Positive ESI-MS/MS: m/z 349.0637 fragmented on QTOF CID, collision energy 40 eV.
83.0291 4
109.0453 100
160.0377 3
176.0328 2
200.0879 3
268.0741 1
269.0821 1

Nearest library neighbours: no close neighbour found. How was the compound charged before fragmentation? [M+H]+. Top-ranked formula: C14H12F4N2O2S. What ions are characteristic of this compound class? 109.0453 = fluorobenzyl. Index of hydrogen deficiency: 8. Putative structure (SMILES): NS(=O)(=O)c1ccc(NCc2ccccc2F)cc1C(F)(F)F. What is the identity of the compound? 4-{[(2-fluorophenyl)methyl]amino}-2-(trifluoromethyl)benzene-1-sulfonamide.
